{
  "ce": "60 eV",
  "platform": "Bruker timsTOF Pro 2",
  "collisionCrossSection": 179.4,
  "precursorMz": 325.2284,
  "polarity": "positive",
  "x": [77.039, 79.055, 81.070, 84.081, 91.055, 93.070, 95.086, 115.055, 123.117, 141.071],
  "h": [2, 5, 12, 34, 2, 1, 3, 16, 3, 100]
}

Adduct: [M+H]+
Formula: C21H28N2O
Smiles: CC1(C)CC(NC(=O)Cc2cccc3ccccc23)CC(C)(C)N1
